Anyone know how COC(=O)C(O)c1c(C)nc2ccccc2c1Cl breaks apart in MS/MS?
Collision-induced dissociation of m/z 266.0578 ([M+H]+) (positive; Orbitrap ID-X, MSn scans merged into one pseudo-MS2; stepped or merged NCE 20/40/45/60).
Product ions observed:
intense (over 30%): 178.0417 [C10H9ClN+] / 206.0366 [C11H9ClNO+] / 266.0573 [C13H13ClNO3+] | moderate (5 to 30%): 102.0463 / 115.0541 / 142.0650 [C10H8N+] / 143.0728 [C10H9N+] / 144.0806 [C10H10N+] / 172.0755 [C11H10NO+] / 202.0861 [C12H12NO2+] / 207.0445 [C11H10ClNO+]
